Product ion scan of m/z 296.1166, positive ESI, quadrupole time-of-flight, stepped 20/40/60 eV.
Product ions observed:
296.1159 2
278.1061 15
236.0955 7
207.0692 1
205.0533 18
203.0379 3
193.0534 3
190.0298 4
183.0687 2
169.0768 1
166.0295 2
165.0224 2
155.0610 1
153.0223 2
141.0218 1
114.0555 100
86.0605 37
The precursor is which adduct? [M+H]+. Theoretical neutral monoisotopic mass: 295.1088. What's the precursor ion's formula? C14H19ClN3O2+. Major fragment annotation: 278.1061 C14H17ClN3O+; 236.0955 C12H15ClN3+; 205.0533 C11H10ClN2+; 114.0555 C5H8NO2+; 86.0605 C4H8NO+. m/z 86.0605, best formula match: C4H8NO+. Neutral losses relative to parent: H2O (water) to 278.1061. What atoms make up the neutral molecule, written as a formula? C14H18ClN3O2. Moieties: amide, aniline nitrogen, benzene ring, aryl chloride. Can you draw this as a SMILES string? CC(=O)N(C)CC(=O)Nc1cc(Cl)ccc1NC1CC1.
